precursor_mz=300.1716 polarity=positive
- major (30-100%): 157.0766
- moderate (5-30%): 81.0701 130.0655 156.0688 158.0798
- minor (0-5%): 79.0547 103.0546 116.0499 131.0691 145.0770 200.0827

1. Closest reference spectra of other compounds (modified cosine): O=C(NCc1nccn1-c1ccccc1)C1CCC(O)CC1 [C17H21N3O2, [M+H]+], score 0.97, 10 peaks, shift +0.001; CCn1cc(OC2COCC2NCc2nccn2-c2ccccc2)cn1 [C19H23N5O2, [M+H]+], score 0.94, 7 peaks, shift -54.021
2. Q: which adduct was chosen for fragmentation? [M+H]+
3. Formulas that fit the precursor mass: C10H21N9S (+0.9 ppm), C17H21N3O2 (+3.2 ppm), C10H26FN5S2 (+9.9 ppm); 22 CHNOPSFCl formulas within 10 ppm
4. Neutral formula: C17H21N3O2
5. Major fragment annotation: 157.0766 C10H9N2+; 156.0688 C10H8N2+; 81.0701 C6H9+
6. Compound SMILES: C1CCC1C(C)(O)C(=O)NCc1nccn1-c1ccccc1
7. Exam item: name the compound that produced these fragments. 2-cyclobutyl-2-hydroxy-N-[(1-phenyl-1H-imidazol-2-yl)methyl]propanamide
8. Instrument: Bruker timsTOF Pro 2
9. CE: 40 eV
10. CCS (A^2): 172.8
